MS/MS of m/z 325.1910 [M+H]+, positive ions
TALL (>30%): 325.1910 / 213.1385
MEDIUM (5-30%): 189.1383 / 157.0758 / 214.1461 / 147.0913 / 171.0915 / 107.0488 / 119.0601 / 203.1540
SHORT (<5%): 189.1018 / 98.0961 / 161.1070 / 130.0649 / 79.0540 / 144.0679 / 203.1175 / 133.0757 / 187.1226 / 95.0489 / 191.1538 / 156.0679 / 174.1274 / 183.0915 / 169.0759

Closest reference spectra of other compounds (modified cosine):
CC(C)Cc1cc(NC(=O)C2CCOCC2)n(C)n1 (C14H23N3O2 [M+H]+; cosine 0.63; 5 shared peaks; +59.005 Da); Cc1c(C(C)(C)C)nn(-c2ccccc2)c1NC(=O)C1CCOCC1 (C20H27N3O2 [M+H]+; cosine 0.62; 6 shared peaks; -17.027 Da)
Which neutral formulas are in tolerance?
C20H24N2O2 (-0.2 ppm), C12H26ClFN6O (-1.1 ppm), C17H25FN2O3 (-3.7 ppm); 13 CHNOPSFCl formulas within 5 ppm
State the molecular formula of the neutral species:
C20H24N2O2
Anyone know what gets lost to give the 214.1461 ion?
C6H7O2
Assigned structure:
c1cccc(OCC(=O)Nc2ccccc2N2CCC(C)CC2)c1
Instrument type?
Orbitrap ID-X, MSn scans merged into one pseudo-MS2
Energy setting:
stepped or merged NCE 20/40/45/60
